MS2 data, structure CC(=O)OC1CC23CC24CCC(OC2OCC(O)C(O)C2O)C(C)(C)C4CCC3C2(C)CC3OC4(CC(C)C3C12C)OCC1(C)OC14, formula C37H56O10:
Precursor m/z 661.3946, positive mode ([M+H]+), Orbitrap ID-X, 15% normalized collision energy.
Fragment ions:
> 30 %:
433.311 [C30H41O2+] 451.322 [C30H43O3+] 469.333 [C30H45O4+]
5–30 %:
123.080 [C8H11O+] 311.237 [C22H31O+] 365.285 [C26H37O+] 393.280 [C27H37O2+]
